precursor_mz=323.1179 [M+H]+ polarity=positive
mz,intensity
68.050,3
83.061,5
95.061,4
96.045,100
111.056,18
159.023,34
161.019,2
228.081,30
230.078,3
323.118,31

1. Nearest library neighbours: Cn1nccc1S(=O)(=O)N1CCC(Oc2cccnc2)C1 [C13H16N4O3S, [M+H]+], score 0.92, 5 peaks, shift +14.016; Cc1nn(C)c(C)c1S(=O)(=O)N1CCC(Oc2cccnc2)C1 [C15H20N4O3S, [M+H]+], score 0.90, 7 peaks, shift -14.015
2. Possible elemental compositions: C14H18N4O3S (+2.1 ppm), C11H17ClF2N6O (-4.4 ppm), C15H19N2O4P (+7.4 ppm), C11H19F5N2OS (-9.9 ppm); 61 CHNOPSFCl formulas within 10 ppm
3. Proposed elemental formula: C14H18N4O3S
4. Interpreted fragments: 228.081 C9H14N3O2S+; 96.045 C5H6NO+; 95.061 C5H7N2+; 83.061 C4H7N2+; 68.050 C4H6N+
5. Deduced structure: Cc1cnn(C)c1S(=O)(=O)N1CCC(Oc2ccncc2)C1
6. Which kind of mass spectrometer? Bruker timsTOF Pro 2
7. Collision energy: stepped 20/40/60 eV
8. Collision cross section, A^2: 174.0
